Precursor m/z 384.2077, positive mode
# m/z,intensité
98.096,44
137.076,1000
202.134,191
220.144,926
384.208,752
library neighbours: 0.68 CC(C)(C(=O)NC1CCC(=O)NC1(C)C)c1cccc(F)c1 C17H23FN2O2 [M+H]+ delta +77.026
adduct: [M+H]+
neutral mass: 383.2009
candidate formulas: C19H30ClF4N (+0.3 ppm), C22H26FN3O2 (-1.3 ppm), C23H30NO2P (-2.6 ppm), C9H25F4N9O3 (-3.2 ppm), C15H31F2N5S2 (+4.0 ppm); 27 CHNOPSFCl formulas within 5 ppm
formula: C22H26FN3O2
fragments: 220.144 C12H18N3O+, 202.134 C12H16N3+, 137.076 C9H10F+
groups: amide; benzene ring; pyridine; piperidine; aryl fluoride
smiles: CC(C)(C(=O)N1CCC(CNC(=O)c2ccccn2)CC1)c1ccc(F)cc1
instrument: Orbitrap ID-X
collision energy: 20% (normalized)
